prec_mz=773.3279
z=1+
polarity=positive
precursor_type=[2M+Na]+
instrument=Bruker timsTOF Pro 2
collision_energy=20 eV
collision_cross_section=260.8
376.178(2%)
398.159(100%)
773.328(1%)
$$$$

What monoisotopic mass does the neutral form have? 375.1695. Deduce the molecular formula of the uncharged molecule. C21H21N5O2. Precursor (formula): C42H42N10NaO4+.
